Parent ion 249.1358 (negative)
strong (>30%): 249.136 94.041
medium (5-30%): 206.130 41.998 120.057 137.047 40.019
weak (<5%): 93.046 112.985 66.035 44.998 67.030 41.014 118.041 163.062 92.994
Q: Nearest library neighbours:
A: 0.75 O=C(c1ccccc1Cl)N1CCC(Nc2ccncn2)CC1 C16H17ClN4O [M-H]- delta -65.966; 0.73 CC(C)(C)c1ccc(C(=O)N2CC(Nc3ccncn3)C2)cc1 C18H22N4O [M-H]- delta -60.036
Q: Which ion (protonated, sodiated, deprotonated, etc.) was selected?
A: [M-H]-
Q: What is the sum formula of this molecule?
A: C12H18N4O2
Q: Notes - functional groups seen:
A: amide
Q: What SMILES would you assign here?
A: CC(Nc1ccc(C(N)=O)nn1)C1CCOCC1
Q: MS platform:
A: Orbitrap ID-X, MSn scans merged into one pseudo-MS2
Q: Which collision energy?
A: NCE 20/40/45/60 merged
